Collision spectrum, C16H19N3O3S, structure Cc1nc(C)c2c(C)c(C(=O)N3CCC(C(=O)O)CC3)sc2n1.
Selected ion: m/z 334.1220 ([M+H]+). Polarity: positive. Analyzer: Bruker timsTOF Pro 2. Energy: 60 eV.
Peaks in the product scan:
- large: 94.9959 136.0221 177.0487 [C9H9N2S+] 179.0643 [C9H11N2S+]
- medium: 109.0112 138.0383 145.0769 164.0407 [C8H8N2S+] 205.0447 [C10H9N2OS+]
- small: 77.0398 [C6H5+] 92.0508 [C6H6N+] 118.0656 133.0766 146.0845 207.0595 [C10H11N2OS+]
